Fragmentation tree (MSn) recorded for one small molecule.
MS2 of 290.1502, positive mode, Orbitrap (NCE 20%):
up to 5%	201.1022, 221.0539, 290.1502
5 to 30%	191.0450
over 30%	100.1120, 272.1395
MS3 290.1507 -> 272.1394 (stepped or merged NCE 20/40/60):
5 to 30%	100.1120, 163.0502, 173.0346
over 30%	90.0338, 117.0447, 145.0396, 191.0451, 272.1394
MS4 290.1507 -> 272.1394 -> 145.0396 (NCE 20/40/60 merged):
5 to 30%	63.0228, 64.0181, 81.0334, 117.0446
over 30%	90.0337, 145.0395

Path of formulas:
C15H20N3O3+ -(H2O)-> C15H18N3O2+ -(C7H13NO)-> C8H5N2O+
1. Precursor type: [M+H]+
2. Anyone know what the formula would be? C15H19N3O3
3. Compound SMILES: CCN(CC(C)(C)O)C(=O)c1n[nH]c(=O)c2ccccc12
